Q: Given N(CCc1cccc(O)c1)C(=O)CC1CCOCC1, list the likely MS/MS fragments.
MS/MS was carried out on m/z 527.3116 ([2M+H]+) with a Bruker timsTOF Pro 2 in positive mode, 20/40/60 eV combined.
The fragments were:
83.0501 21
121.0659 37
138.0925 44
246.1504 4
264.1602 100
CCS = 223.8
